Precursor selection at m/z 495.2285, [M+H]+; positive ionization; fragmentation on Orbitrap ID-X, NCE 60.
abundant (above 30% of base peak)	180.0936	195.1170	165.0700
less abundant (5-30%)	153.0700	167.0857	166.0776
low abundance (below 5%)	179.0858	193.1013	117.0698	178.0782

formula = C31H30N2O4
smiles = Cc1ccc(C(NC(=O)Cc2ccc3oc(C(O)c4c(C)noc4C)cc3c2)c2ccccc2)c(C)c1
